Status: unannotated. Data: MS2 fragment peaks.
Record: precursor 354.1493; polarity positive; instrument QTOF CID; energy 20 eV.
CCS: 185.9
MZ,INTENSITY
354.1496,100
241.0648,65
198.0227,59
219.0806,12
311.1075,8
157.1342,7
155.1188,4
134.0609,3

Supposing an [M+H]+ ion, M works out to 354.1493 - 1.0073 = 353.1420 Da.
Formula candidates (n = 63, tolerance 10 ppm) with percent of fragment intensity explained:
C16H23N3O4S +3.1 ppm, 100%
C14H25F2N3OS2 +3.7 ppm, 98%
C11H24ClN7O2S +5.5 ppm, 61%
C17H16FN7O +5.6 ppm, 62%
C10H24N7O3PS +6.0 ppm, 87%
Rather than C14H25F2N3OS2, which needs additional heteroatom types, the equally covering C16H23N3O4S is selected (+3.1 ppm, RDBE 7).
Assign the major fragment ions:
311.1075 C14H19N2O4S+, loss of C2H5N
241.0648 C10H13N2O3S+, loss of C6H11NO
198.0227 C8H8NO3S+, loss of C8H16N2O
157.1342 C8H17N2O+, loss of C8H7NO3S
155.1188 C8H15N2O+, loss of C8H9NO3S
Cleavage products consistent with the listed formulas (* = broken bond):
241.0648 *CN(C)S(=O)(=O)c1ccc(NC(C)=O)cc1
198.0227 *S(=O)(=O)c1ccc(NC(C)=O)cc1
157.1342 *N(C)CC(=O)N1CCCCC1
155.1188 *N(C)CC(=O)N1CCCCC1
Best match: CC(=O)Nc1ccc(S(=O)(=O)N(C)CC(=O)N2CCCCC2)cc1 [C16H23N3O4S]
